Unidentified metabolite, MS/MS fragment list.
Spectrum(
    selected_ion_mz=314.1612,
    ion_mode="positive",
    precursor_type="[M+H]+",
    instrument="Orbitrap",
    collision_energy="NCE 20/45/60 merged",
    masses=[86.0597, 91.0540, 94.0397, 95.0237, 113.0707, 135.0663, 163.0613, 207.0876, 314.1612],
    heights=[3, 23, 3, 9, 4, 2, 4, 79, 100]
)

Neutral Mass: 313.1539
Precursor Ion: C16H20N5O2+
Fragments: 207.0876 C9H11N4O2+; 163.0613 C7H7N4O+; 91.0540 C7H7+
Diagnostic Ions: 91.0540 = benzyl/tropylium
Formula: C16H19N5O2
Rdbe: 10
Groups: amide; benzene ring; morpholine; pyrimidine
Smiles: Nc1nc(N2CCOCC2)ncc1C(=O)NCc1ccccc1
Name: 4-AMINO-N-BENZYL-2-(MORPHOLIN-4-YL)PYRIMIDINE-5-CARBOXAMIDE
